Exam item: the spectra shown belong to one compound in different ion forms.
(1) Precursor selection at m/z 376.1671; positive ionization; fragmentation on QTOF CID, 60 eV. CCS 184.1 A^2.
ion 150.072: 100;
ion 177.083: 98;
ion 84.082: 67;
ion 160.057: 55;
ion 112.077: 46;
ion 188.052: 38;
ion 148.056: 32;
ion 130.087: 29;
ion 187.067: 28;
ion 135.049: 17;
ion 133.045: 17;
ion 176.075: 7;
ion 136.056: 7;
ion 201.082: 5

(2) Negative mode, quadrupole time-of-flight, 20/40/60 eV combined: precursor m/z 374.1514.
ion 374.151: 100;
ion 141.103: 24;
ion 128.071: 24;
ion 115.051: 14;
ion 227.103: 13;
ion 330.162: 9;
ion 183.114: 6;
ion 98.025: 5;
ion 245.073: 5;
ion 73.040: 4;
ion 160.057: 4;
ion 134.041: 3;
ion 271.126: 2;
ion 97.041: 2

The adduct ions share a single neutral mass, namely 375.1598 from 376.1671 as [M+H]+, 375.1587 from 374.1514 as [M-H]-.
{"formula": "C19H22FN3O4", "fragments": "from the [M+H]+ precursor, 177.083 C10H10FN2+; 160.057 C10H7FN+; 150.072 C9H9FN+; 112.077 C6H10NO+; 84.082 C5H10N+", "smiles": "CC(=O)NC(Cc1c[nH]c2cc(F)ccc12)C(=O)N1CCCC(C(=O)O)C1"}
